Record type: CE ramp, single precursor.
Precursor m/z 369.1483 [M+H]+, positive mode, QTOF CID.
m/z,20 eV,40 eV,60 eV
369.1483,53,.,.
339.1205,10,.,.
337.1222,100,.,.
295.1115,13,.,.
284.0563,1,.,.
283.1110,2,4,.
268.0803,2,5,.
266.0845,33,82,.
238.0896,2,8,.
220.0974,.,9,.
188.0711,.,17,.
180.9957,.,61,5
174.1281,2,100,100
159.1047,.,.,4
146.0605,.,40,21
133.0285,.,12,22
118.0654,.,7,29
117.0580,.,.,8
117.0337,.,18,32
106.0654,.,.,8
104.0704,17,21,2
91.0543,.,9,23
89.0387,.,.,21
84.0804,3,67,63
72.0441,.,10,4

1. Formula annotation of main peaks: 337.1222 C16H21N2O4S+, 295.1115 C14H19N2O3S+, 266.0845 C13H16NO3S+, 188.0711 C11H10NO2+, 180.9957 C8H5O3S+, 146.0605 C9H8NO+, 118.0654 C8H8N+, 117.0337 C8H5O+
2. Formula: C17H24N2O5S
3. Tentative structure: COC(=O)CCNC(=O)Cc1ccc(S(=O)(=O)N2CCCCC2)cc1
